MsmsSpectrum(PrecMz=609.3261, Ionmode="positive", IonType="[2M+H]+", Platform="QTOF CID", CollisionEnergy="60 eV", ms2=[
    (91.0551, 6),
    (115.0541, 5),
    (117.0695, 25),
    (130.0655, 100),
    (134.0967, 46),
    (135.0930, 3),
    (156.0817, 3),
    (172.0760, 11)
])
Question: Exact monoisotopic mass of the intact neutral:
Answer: 304.1576
Question: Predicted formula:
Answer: C20H20N2O
Question: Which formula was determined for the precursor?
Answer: C40H41N4O2+
Question: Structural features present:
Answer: amide, benzene ring, indole
Question: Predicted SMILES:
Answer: O=C(CCc1c[nH]c2ccccc12)NC1CC1c1ccccc1
